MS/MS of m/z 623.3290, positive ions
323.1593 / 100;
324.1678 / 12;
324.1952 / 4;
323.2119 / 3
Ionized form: [2M+Na]+. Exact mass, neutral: 300.1699. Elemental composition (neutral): C15H20N6O. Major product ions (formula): 323.1593 C15H20N6NaO+. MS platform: Bruker timsTOF Pro 2. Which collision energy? 40 eV. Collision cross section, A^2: 242.2.
